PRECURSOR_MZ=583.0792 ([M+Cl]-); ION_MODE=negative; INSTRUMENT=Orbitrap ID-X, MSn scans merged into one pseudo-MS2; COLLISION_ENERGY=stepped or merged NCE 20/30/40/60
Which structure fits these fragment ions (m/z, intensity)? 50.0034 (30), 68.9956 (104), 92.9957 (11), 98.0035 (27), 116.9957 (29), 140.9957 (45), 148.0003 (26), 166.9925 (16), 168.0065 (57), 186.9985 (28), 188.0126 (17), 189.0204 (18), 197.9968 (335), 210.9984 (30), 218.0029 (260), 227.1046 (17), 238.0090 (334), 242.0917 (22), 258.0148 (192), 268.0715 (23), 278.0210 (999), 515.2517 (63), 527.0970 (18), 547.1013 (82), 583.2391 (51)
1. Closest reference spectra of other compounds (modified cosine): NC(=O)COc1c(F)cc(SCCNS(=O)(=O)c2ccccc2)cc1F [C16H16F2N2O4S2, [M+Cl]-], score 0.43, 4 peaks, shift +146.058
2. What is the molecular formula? C23H16F8N4O3
3. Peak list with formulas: 547.1013 C23H15F8N4O3-, 68.9956 CF3-
4. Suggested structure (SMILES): CNC(=O)c1cc(Oc2ccc(NC(=O)Nc3cc(C(F)(C(F)(F)F)C(F)(F)F)ccc3F)cc2)ccn1
5. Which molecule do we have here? APS6-45
